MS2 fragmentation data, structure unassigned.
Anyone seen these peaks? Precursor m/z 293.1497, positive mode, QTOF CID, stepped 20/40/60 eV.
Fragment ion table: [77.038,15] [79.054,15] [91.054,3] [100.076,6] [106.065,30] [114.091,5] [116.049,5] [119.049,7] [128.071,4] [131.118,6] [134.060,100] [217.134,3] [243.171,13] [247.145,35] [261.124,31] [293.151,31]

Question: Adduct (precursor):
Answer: [M+H]+
Question: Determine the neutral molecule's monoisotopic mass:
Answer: 292.1423
Question: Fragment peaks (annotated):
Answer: 261.124 C14H17N2O3+; 247.145 C14H19N2O2+; 134.060 C8H8NO+; 119.049 C8H7O+; 106.065 C7H8N+; 100.076 C5H10NO+; 79.054 C6H7+; 77.038 C6H5+
Question: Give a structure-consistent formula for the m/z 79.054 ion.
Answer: C6H7+
Question: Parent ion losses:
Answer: CH4O (methanol) to 261.124, CH2O2 (formic acid (or H2O + CO)) to 247.145
Question: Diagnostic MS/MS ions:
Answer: 91.054 = benzyl/tropylium; 77.038 = phenyl
Question: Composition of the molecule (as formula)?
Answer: C15H20N2O4
Question: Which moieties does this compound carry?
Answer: carboxylic acid, amide, methoxy, tertiary amine, benzene ring, pyrrolidine
Question: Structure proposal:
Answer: COCC1(C(=O)O)CCCN1Cc1cccc(C(N)=O)c1
Question: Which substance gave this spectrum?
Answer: 1-[(3-carbamoylphenyl)methyl]-2-(methoxymethyl)pyrrolidine-2-carboxylic acid
